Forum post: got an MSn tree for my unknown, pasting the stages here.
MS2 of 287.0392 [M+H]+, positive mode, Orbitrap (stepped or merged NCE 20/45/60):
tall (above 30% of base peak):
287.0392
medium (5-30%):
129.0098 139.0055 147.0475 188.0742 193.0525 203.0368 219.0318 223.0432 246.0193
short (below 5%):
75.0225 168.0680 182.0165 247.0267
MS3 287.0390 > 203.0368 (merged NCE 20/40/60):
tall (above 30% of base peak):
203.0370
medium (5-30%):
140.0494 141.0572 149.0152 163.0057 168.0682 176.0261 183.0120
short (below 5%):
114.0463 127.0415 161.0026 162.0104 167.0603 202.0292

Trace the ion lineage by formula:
C12H10ClF2N2O2+ -(CH2F2O2)-> C11H8ClN2+
Composition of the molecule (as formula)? C12H9ClF2N2O2. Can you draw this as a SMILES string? Cc1nn(-c2cccc(Cl)c2)c(C(F)F)c1C(=O)O.
